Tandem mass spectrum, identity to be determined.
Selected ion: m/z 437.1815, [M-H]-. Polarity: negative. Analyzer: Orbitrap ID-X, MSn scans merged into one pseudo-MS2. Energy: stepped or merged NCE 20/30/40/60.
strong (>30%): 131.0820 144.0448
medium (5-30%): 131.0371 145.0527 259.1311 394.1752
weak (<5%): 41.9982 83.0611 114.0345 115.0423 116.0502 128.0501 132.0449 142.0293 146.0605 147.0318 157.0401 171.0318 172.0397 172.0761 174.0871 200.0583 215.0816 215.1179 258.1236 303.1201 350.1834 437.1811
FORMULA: C23H26N4O5
NAME: EiM08-11065
SMILES: NC(=O)NCCCC(NC(=O)Cn1ccc2cc(OCc3ccccc3)ccc21)C(=O)O
